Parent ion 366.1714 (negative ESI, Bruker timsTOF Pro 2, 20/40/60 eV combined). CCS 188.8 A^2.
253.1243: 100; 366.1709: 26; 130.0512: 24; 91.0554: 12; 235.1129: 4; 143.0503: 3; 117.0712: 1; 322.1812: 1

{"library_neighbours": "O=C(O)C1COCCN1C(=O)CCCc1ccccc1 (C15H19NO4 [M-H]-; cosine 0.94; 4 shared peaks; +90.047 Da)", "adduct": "[M-H]-", "candidate_formulas": "C22H25NO4 (+0.9 ppm), C10H25F4N7OS (+2.5 ppm), C17H26ClN5O2 (+3.2 ppm), C11H25N7O7 (-7.8 ppm), C18H21N7O2 (+8.2 ppm); 53 CHNOPSFCl formulas within 10 ppm", "formula": "C22H25NO4", "fragments": "235.1129 C17H15O-, 130.0512 C5H8NO3-, 91.0554 C7H7-", "smiles": "O=C(O)C1COCCN1C(=O)CC(Cc1ccccc1)Cc1ccccc1"}
